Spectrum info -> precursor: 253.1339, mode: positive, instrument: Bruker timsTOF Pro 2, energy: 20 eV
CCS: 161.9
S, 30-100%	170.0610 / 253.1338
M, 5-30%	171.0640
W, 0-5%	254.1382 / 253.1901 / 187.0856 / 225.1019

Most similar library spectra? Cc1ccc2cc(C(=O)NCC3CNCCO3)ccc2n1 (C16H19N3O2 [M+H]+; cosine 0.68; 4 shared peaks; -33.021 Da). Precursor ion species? [M+H-NH3]+. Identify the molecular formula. C16H19N3O. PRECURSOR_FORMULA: C16H17N2O+. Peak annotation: 170.0610 C11H8NO+. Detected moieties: amide, primary amine, benzene ring, pyridine. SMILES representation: Cc1ccc2cc(C(=O)NCC3(CN)CC3)ccc2n1.
